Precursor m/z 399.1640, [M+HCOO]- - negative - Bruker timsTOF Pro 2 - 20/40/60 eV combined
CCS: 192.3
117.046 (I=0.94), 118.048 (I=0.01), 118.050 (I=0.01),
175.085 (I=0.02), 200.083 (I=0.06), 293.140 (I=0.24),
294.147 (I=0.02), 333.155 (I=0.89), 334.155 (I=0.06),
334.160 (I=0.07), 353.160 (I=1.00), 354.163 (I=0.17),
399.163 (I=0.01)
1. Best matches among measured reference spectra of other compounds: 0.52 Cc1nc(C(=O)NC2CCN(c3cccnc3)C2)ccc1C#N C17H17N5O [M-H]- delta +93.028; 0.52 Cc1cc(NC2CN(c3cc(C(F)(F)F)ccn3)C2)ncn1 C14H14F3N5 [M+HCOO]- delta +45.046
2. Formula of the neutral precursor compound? C17H21F3N4O
3. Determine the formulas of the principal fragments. 353.160 C17H20F3N4O-, 293.140 C17H17N4O-, 200.083 C11H10N3O-, 117.046 C7H5N2-
4. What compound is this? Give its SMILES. O=C(NCCCn1cnc2ccccc21)N1CCCC(C(F)(F)F)C1
